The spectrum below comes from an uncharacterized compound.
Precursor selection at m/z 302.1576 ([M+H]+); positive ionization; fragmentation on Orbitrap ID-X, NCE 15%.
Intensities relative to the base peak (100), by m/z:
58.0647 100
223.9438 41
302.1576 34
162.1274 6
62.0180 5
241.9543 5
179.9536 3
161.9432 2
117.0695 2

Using [M+H]+, the arithmetic 302.1576 - 1.0073 gives 301.1503 Da for M.
5 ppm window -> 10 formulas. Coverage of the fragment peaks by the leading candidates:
C10H25ClFN5S 0.0 ppm, 68%
C18H23NOS +1.0 ppm, 69%
C8H21F2N7OS +2.3 ppm, 69%
C15H24FNO2S -2.8 ppm, 69%
C13H18F3N5 -3.7 ppm, 66%
Candidate C18H23NOS preferred (+1.0 ppm, RDBE 8); candidates such as C8H21F2N7OS achieve the same coverage only with more heteroatom kinds.
The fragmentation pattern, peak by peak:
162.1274 C11H16N+, loss of C7H8OS
58.0647 C3H8N+, loss of C15H16OS; dimethyliminium
Observed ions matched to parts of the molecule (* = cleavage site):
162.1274 *C(CCN(C)C)c1ccccc1
58.0647 *CN(C)C
Conclusion: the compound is COc1ccccc1SC(CCN(C)C)c1ccccc1, formula C18H23NOS.
